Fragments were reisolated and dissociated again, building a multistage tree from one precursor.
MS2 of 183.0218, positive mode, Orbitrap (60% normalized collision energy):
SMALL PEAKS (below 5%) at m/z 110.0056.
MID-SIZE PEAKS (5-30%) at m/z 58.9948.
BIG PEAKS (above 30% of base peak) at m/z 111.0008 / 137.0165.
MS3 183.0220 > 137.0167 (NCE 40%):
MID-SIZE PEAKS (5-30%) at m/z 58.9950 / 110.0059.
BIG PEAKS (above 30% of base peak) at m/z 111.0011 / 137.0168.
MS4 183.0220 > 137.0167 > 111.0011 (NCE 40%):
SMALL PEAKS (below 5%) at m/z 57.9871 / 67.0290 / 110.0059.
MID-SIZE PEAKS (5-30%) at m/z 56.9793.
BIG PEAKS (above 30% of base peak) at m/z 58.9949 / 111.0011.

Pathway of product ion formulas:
C7H7N2O2S+ -(CH2O2)-> C6H5N2S+ -(C2H2)-> C4H3N2S+
1. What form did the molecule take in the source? [M+H]+
2. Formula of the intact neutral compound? C7H6N2O2S
3. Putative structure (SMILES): O=C([O-])Cc1c[n+]2ccsc2[nH]1
